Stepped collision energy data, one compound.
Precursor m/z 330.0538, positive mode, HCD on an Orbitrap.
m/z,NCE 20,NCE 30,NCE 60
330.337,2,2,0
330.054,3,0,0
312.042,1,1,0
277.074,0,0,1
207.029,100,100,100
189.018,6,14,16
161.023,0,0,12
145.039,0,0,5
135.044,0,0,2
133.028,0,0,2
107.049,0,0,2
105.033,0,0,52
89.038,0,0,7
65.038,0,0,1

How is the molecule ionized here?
[M+H]+
Fragment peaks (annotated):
189.018 C10H5O4+, 161.023 C9H5O3+
From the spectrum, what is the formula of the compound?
C17H12ClNO4
Please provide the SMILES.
Cc1ccc(Cl)cc1NC(=O)c1cc2ccc(O)cc2oc1=O
